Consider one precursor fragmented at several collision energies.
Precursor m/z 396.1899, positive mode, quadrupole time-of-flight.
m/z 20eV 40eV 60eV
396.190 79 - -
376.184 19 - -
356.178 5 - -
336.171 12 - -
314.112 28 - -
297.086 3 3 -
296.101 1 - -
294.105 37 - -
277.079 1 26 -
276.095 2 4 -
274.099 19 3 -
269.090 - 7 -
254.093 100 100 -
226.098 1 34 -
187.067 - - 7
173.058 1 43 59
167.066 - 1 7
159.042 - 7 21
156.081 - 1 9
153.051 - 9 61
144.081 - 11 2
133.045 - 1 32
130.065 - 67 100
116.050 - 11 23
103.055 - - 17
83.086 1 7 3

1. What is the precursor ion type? [M+H]+
2. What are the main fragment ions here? 376.184 C20H24F2N3O2+, 336.171 C20H22N3O2+, 314.112 C14H15F3N3O2+, 294.105 C14H14F2N3O2+, 277.079 C14H11F2N2O2+, 274.099 C14H13FN3O2+, 254.093 C14H12N3O2+, 226.098 C13H12N3O+
3. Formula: C20H24F3N3O2
4. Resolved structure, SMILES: C1(NC(=O)Cc2noc(CC(C)c3cccc(C(F)(F)F)c3)n2)CCCCC1
5. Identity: N-cyclohexyl-2-(5-{2-[3-(trifluoromethyl)phenyl]propyl}-1,2,4-oxadiazol-3-yl)acetamide
